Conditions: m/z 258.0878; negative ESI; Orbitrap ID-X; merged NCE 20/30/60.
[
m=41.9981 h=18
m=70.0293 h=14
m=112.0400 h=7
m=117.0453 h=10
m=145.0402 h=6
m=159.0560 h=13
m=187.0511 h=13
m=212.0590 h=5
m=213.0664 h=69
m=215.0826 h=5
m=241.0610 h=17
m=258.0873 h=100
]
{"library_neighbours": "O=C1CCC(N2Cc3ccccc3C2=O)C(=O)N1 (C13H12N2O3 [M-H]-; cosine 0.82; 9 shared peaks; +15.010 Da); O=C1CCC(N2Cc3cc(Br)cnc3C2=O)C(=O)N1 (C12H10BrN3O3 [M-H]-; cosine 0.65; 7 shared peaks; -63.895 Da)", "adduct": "[M-H]-", "formula": "C13H13N3O3", "fragments": "241.0610 C13H9N2O3-; 213.0664 C12H9N2O2-; 187.0511 C10H7N2O2-; 159.0560 C9H7N2O-; 117.0453 C7H5N2-; 112.0400 C5H6NO2-; 70.0293 C3H4NO-; 41.9981 CNO-", "neutral_losses": "H3N (ammonia) to 241.0610, CH3NO (formamide (or NH3 + CO)) to 213.0664", "diagnostic_ions": "41.9981 = cyanate", "class": "Isoindoles and derivatives / Isoindolines", "name": "Lenalidomide", "smiles": "Nc1cccc2c1CN(C1CCC(=O)NC1=O)C2=O"}
